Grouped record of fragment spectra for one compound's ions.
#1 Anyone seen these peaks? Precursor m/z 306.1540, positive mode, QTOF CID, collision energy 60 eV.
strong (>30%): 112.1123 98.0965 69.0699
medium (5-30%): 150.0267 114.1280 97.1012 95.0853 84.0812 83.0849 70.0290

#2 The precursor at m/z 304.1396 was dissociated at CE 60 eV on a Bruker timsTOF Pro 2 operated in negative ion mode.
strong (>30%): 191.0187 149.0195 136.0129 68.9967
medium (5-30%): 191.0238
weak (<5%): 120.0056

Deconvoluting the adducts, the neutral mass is 305.1467 from 306.1540 as [M+H]+, 305.1469 from 304.1396 as [M-H]-.
Which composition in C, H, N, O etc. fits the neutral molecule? C12H18F3N5O. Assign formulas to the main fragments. from the [M+H]+ precursor, 112.1123 C7H14N+, 98.0965 C6H12N+, 97.1012 C7H13+, 95.0853 C7H11+, 69.0699 C5H9+. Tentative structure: CC1CC(C)CN(C(=O)NCc2nc(C(F)(F)F)n[nH]2)C1.
